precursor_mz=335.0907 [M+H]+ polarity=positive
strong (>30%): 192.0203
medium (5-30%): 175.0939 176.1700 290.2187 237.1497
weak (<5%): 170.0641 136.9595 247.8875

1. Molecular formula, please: C15H15ClN4O3
2. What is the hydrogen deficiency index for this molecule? 10
3. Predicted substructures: carboxylic acid, amide, benzene ring, pyrrolidine, aryl chloride
4. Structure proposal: Cc1c(C(=O)N2CCC(C(=O)O)C2)nnn1-c1ccccc1Cl
5. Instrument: Bruker timsTOF Pro 2
6. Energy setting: stepped 20/40/60 eV
7. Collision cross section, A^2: 250.8
